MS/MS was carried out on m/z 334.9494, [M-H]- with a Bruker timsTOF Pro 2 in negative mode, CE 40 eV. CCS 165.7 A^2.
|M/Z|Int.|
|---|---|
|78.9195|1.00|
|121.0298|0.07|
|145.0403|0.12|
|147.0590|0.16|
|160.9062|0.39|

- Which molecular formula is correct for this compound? C13H9BrN2O2S
- Which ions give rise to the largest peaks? 160.9062 C4H2BrS-; 145.0403 C8H5N2O-; 78.9195 Br-
- Identify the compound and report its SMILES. c1ccc2c(c1)N(C(=O)c1ccc(Br)s1)CC(=O)N2
